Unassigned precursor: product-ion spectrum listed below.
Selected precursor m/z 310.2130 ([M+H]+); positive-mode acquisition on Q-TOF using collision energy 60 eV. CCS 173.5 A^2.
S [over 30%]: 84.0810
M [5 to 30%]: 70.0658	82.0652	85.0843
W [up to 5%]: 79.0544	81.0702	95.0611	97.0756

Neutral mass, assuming [M+H]+: 310.2130 - 1.0073 = 309.2057 Da.
Of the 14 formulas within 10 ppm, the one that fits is C16H27N3O3 (+1.6 ppm, RDBE 5).
Given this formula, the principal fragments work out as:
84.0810 C5H10N+, loss of C11H18N2O3
82.0652 C5H8N+, loss of C11H20N2O3
70.0658 C4H8N+, loss of C12H20N2O3; pyrrolinium (proline/pyrrolidine immonium)
Assign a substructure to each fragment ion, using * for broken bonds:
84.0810 *CN1CCCC1*
82.0652 *CN1CCCC1*
70.0658 *C1CCCN1*
These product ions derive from CCCc1noc(CN2CCCC2C2COCCC2(C)O)n1, molecular formula C16H27N3O3.
